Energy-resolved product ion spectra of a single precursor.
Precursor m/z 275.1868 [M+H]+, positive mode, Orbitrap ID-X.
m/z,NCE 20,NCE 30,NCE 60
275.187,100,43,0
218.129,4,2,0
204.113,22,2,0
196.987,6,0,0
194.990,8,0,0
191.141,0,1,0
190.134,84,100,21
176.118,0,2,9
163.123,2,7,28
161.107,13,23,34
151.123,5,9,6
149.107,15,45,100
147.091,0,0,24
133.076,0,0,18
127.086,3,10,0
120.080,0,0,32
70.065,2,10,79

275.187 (C15H23N4O+) rules the low-energy spectrum, and 149.107 (C9H13N2+) rules the high-energy one.
Empirical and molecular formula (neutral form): C15H22N4O. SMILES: C=CCNC(=O)CN1CCc2ccnc(N(C)C)c2C1.
